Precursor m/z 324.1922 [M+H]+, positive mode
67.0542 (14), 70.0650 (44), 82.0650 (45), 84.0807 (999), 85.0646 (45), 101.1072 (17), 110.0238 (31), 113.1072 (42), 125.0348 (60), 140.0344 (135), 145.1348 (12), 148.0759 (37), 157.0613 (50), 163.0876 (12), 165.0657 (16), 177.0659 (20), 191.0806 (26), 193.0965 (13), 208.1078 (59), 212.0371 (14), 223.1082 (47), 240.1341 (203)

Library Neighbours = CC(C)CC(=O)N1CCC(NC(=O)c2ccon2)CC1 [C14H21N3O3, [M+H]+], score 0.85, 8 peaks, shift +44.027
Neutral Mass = 323.1845
Formula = C16H25N3O4
Fragments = 240.1341 C11H18N3O3+; 223.1082 C11H15N2O3+; 208.1078 C10H14N3O2+; 157.0613 C6H9N2O3+; 140.0344 C6H6NO3+; 125.0348 C5H5N2O2+; 84.0807 C5H10N+; 82.0650 C5H8N+
Rdbe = 6
Groups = amide; methoxy; piperidine
Smiles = COCc1nocc1C(=O)NC1CCN(C(=O)CC(C)C)CC1
Instrument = Bruker timsTOF Pro 2
Collision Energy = 40 eV
Ccs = 178.4
